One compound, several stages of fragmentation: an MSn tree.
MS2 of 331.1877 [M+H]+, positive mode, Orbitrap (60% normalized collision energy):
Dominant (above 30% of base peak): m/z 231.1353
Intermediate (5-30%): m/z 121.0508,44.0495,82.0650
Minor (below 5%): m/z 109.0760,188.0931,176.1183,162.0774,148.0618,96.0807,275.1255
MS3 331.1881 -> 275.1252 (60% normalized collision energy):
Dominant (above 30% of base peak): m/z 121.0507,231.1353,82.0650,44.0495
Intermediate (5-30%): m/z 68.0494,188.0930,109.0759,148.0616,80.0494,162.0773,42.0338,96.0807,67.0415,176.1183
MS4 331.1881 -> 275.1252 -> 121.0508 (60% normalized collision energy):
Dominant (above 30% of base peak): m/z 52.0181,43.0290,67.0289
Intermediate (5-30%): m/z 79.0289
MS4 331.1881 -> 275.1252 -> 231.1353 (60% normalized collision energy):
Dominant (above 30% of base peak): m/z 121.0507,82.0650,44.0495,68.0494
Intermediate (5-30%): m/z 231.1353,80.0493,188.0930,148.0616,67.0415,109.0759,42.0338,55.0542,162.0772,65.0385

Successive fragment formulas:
C16H23N6O2+ -(C4H8)-> C12H15N6O2+ -(C7H10N2O2)-> C5H5N4+
C16H23N6O2+ -(C4H8)-> C12H15N6O2+ -(CO2)-> C11H15N6+
formula: C16H22N6O2
smiles: CC(C)(C)OC(=O)N1CC2CN(c3ccc4nncn4n3)CC2C1
